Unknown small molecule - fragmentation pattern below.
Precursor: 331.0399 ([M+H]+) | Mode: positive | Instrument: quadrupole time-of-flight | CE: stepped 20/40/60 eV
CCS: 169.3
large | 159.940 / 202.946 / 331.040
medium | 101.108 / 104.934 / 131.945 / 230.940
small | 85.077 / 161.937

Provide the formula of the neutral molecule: C11H15BrN4O3
Structure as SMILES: CN(C(=O)Cn1cc(Br)c(=O)[nH]c1=O)C1CCNC1
